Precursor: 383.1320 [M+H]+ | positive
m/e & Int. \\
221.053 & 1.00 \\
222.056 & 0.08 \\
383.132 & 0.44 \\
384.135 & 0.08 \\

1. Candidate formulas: C13H22F4O8 (-0.9 ppm), C20H16F2N4O2 (+1.5 ppm), C10H23ClF3N6O2P (-3.5 ppm), C13H25F3O7S (-6.8 ppm), C13H23ClF4N2O4 (-9.2 ppm); 140 CHNOPSFCl formulas within 10 ppm
2. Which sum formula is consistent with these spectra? C20H16F2N4O2
3. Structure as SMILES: Cc1cn(-c2c(F)cccc2F)nc1C(=O)Nc1ccc2c(c1)CCC(=O)N2
4. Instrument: Bruker timsTOF Pro 2
5. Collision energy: 20 eV
6. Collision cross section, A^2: 198.1
